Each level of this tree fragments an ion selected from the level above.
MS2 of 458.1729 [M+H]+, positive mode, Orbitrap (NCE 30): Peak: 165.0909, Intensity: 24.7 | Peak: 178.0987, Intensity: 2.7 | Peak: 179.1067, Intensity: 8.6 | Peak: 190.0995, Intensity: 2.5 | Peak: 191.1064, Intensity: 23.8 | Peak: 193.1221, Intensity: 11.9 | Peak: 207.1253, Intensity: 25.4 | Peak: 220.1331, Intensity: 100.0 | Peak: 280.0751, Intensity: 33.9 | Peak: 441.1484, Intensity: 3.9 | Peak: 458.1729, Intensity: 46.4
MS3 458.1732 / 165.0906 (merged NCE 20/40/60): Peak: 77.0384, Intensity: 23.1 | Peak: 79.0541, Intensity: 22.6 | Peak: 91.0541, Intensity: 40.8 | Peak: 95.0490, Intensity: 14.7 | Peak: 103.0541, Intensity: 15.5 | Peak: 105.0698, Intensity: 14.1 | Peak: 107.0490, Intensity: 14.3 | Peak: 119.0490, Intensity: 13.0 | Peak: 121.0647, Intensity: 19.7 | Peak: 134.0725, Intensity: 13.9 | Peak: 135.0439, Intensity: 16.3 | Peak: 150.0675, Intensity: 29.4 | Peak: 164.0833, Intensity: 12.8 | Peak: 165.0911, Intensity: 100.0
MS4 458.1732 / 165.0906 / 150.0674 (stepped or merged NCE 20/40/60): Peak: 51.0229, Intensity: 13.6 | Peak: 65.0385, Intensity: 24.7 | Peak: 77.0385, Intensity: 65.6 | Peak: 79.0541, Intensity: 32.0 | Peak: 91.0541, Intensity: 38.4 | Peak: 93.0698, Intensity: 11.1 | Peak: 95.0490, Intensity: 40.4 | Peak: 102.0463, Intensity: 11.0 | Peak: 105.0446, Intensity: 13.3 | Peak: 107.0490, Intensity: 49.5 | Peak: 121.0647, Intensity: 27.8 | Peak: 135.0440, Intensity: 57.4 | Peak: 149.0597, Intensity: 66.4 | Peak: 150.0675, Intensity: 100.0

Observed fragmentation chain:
C23H28N3O5S+, minus C13H15N3O3S gives C10H13O2+, minus CH3 gives C9H10O2+
- Deduce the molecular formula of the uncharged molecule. C23H27N3O5S
- What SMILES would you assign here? CCOC(=O)c1sc2nc(CN3CCc4cc(OC)c(OC)cc4C3C)[nH]c(=O)c2c1C
